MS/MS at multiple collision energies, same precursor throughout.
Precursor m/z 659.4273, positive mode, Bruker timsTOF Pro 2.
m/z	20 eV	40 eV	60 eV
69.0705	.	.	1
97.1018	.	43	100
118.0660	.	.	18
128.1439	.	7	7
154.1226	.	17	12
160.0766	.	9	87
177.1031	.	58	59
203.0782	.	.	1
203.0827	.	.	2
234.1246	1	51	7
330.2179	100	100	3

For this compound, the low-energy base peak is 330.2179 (C19H28N3O2+) and the high-energy base peak is 97.1018 (C7H13+).
What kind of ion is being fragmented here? [2M+H]+. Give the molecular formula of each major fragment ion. 330.2179 C19H28N3O2+; 234.1246 C12H16N3O2+; 177.1031 C10H13N2O+; 160.0766 C10H10NO+; 154.1226 C9H16NO+; 118.0660 C8H8N+; 97.1018 C7H13+. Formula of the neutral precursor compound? C19H27N3O2. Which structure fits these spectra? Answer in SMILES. C1CCCC(N(C)C(=O)NCC2CC(=O)Nc3ccccc32)CC1.
